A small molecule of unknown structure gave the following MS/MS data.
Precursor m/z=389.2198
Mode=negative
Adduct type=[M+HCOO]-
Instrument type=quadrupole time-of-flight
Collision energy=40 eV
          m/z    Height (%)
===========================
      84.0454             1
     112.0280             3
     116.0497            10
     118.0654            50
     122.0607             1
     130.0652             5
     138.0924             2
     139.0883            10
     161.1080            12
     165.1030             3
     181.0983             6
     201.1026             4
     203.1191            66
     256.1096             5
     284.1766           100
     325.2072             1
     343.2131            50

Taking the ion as [M+HCOO]-, the neutral mass is 389.2198 - 44.9982 = 344.2216 Da.
Against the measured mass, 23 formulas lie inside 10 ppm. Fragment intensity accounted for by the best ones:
C12H28N10S -0.9 ppm, 99%
C19H28N4O2 +1.1 ppm, 100%
C12H25FN10O +5.6 ppm, 100%
C15H24N10 +8.9 ppm, 100%
C14H26F2N8 -9.4 ppm, 99%
The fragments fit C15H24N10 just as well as C19H28N4O2, but the true formula is C19H28N4O2 (+1.1 ppm, RDBE 8).
Fragment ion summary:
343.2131 C19H27N4O2-, loss of formic acid from the adduct (CH2O2)
284.1766 C17H22N3O-, loss of C3H7NO3
256.1096 C14H14N3O2-, loss of C6H15NO2
203.1191 C12H15N2O-, loss of C8H14N2O3
181.0983 C9H13N2O2-, loss of C11H16N2O2
161.1080 C10H13N2-, loss of C10H16N2O4
139.0883 C7H11N2O-, loss of C13H18N2O3
118.0654 C8H8N-, loss of C12H21N3O4
116.0497 C8H6N-, loss of C12H23N3O4
It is 2-[(carbamoylmethyl)(cyclopentyl)amino]-N-[2-(2,3-dihydro-1H-indol-1-yl)ethyl]acetamide, C19H28N4O2; SMILES string NC(=O)CN(CC(=O)NCCN1CCc2ccccc21)C1CCCC1.
